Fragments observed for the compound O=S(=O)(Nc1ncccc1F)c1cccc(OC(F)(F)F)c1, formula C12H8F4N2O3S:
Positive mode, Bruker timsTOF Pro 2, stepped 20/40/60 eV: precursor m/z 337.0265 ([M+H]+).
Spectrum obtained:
peak_list <- data.frame(mz = c(85.0327, 95.0296, 112.0434, 161.0212, 224.9831, 271.0490, 337.0269),
  intensity = c(36, 15, 100, 11, 9, 13, 98),
  assignment = c(NA, NA, "C5H5FN2+", "C7H4F3O+", "C7H4F3O3S+", NA, "C12H9F4N2O3S+"))
CCS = 165.5
